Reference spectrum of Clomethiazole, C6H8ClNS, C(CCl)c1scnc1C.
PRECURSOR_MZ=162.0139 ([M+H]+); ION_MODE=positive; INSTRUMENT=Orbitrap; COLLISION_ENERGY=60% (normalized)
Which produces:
113.0292  100%; 126.0372  26%; 112.0215  25%; 65.0384  10%; 99.0262  7%; 70.9948  7%; 72.0026  6%; 80.0493  5%; 162.0140  4%; 86.0183  3%; 58.9949  3%
